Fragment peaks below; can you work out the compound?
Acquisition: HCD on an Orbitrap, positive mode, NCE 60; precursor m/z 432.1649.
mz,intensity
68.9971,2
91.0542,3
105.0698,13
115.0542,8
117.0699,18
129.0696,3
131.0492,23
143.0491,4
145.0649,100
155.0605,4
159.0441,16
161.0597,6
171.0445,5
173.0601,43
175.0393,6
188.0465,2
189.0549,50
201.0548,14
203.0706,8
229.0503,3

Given [M+NH4]+, one obtains M = 432.1649 - 18.0338 = 414.1311 Da.
103 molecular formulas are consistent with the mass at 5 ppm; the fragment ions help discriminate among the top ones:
C20H24F2O5S -0.4 ppm, 99%
C16H15FN10O3 -0.5 ppm, 99%
C22H22O8 -0.9 ppm, 99%
Equal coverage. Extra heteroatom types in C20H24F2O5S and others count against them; C22H22O8 stands (-0.9 ppm, RDBE 12).
Main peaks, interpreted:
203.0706 C12H11O3+, loss of C10H15NO5
201.0548 C12H9O3+, loss of C10H17NO5
189.0549 C11H9O3+, loss of C11H17NO5
173.0601 C11H9O2+, loss of C11H17NO6
159.0441 C10H7O2+, loss of C12H19NO6
145.0649 C10H9O+, loss of C12H17NO7
131.0492 C9H7O+, loss of C13H19NO7
115.0542 C9H7+, loss of C13H19NO8
105.0698 C8H9+, loss of C14H17NO8
Identification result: beta-Peltatin (C22H22O8) with SMILES C1(=O)OCC2Cc3c(cc4c(c3O)OCO4)C(c3cc(OC)c(OC)c(OC)c3)C12.
NP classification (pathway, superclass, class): Shikimates and Phenylpropanoids / Lignans / Arylnaphthalene and aryltetralin lignans
Organisms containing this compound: Podophyllum peltatum, Sinopodophyllum hexandrum, Linum flavum and 29 more
